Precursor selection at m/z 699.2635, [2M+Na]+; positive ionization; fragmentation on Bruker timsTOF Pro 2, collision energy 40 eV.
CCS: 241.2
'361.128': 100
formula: C18H18N4O3
